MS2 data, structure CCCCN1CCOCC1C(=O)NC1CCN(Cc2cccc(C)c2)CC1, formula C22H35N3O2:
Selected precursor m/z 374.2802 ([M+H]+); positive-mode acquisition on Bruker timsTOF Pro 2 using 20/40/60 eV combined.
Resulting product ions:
86.061:9[C4H8NO+] 100.076:12[C5H10NO+] 105.070:14[C8H9+] 112.112:3[C7H14N+] 142.123:100[C8H16NO+] 374.281:74[C22H36N3O2+]
